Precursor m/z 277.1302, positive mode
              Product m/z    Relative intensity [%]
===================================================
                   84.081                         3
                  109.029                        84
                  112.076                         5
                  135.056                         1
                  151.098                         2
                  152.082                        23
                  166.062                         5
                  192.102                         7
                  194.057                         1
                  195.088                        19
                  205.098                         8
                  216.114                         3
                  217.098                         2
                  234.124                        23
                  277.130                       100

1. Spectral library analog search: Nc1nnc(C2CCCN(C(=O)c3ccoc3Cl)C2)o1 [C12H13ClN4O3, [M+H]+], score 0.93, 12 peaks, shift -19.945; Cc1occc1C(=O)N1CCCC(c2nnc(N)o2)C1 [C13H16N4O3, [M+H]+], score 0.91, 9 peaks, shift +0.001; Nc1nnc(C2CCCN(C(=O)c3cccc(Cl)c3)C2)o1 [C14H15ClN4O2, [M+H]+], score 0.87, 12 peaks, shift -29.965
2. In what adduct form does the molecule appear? [M+H]+
3. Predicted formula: C13H16N4O3
4. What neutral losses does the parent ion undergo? CHNO (isocyanic acid) to 234.124
5. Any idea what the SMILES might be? Cc1cocc1C(=O)N1CCCC(c2nnc(N)o2)C1
6. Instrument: Bruker timsTOF Pro 2
7. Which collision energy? 20 eV
8. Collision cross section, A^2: 160.0
